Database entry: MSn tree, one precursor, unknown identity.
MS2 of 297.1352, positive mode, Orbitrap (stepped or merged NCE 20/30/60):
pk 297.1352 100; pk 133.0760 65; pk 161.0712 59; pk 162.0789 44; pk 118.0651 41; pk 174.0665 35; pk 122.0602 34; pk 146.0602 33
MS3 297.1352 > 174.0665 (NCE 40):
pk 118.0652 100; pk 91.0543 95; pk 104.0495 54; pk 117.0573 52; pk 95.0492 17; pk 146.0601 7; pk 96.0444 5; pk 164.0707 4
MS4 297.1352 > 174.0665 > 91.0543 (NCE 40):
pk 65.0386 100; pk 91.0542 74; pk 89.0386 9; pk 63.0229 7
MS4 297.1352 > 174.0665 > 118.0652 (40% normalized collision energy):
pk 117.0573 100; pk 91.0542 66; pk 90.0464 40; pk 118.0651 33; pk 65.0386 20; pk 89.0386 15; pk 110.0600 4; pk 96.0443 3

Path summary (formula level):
C16H17N4O2+ -(C7H9NO)-> C9H8N3O+ -(C2HN3O)-> C7H7+
C16H17N4O2+ -(C7H9NO)-> C9H8N3O+ -(CN2O)-> C8H8N+
Q: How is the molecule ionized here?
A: [M+H]+
Q: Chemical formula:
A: C16H16N4O2
Q: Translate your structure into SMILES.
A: Oc1cc(N)c(N=Nc2ccc3c(c2)CCC(=O)N3)cc1C
